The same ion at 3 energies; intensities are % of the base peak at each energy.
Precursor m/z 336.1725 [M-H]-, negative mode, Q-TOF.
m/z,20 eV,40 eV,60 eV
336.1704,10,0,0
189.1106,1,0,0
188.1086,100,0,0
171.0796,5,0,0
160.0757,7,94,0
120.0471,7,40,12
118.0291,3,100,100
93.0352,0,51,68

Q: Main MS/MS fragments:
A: 188.1086 C12H14NO-; 120.0471 C7H6NO-; 93.0352 C6H5O-
Q: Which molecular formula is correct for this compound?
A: C20H23N3O2
Q: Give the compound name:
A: 3-{3,4-dihydrospiro[1-benzopyran-2,1'-cyclobutan]-4-yl}-1-[1-(pyridin-3-yl)ethyl]urea
Q: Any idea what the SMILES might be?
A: CC(NC(=O)NC1CC2(CCC2)Oc2ccccc21)c1cccnc1
